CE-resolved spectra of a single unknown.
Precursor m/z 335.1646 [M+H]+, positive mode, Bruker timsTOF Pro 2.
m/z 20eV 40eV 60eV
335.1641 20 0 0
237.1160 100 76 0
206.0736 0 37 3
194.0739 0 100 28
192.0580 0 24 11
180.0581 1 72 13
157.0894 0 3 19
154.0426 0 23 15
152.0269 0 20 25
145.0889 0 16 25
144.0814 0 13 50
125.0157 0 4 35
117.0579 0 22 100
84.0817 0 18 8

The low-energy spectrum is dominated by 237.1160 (C13H18ClN2+), the high-energy spectrum by 117.0579 (C8H7N+).
{"fragments": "237.1160 C13H18ClN2+, 206.0736 C12H13ClN+, 194.0739 C11H13ClN+, 192.0580 C11H11ClN+, 180.0581 C10H11ClN+, 157.0894 C11H11N+, 154.0426 C8H9ClN+, 152.0269 C8H7ClN+", "formula": "C17H23ClN4O", "smiles": "CCc1nnc(CN2CCCN(c3cccc(Cl)c3C)CC2)o1"}
